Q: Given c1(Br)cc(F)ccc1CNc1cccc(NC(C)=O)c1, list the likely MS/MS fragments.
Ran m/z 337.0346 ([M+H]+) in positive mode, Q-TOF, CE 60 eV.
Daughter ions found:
107.0294 45; 108.0374 100;
121.0769 2; 186.9558 49
